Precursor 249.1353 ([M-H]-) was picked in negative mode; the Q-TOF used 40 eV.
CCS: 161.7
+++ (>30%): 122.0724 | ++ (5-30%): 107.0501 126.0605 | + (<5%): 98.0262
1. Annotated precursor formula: C12H17N4O2-
2. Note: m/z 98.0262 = C4H4NO2-
3. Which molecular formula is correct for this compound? C12H18N4O2
4. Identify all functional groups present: alcohol, urea, pyrimidine
5. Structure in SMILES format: n1cc(NC(=O)NC2(CO)CCC2)cnc1CC
